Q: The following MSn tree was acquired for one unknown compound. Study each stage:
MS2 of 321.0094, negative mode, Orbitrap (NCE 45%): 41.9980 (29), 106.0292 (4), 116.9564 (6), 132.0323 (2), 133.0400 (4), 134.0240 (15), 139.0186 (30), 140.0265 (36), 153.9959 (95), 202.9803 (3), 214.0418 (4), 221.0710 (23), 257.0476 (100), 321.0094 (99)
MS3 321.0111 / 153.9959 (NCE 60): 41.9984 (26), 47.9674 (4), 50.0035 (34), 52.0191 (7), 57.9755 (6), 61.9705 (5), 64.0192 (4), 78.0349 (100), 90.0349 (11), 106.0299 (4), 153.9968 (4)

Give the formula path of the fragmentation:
C14H10ClN2O3S-, minus C8H6ClNO gives C6H4NO2S-
Adduct: [M-H]-
Formula: C14H11ClN2O3S
Smiles: Cc1ccc(N2C(=O)Nc3ccccc3S2(=O)=O)cc1Cl
Name: 2-(3-chloro-4-methylphenyl)-3,4-dihydro-2H-1lambda6,2,4-benzothiadiazine-1,1,3-trione
